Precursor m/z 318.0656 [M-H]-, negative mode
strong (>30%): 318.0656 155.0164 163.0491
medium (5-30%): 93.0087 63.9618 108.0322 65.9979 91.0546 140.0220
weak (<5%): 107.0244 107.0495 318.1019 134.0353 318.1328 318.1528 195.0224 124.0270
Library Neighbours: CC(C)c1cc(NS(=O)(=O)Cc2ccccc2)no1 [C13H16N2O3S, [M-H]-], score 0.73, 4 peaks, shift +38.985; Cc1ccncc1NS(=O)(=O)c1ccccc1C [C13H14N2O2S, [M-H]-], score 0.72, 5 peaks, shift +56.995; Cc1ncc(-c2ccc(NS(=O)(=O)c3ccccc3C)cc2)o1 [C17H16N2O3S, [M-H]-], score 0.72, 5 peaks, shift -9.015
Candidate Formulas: C14H6FN9 (-0.4 ppm), C14H14N3O4P (+2.1 ppm), C13H13N5O3S (-3.2 ppm), C12H18Cl2F3NO (+3.5 ppm); 31 CHNOPSFCl formulas within 5 ppm
Formula: C13H13N5O3S
Fragments: 91.0546 C7H7-; 63.9618 O2S-
Groups: sulfonamide; benzene ring; pyrimidine
Smiles: c1cc(C)ccc1S(=O)(=O)Nc1nc2nc(C)cc(=O)n2[nH]1
Instrument: Orbitrap ID-X
Collision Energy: stepped or merged NCE 20/45/60
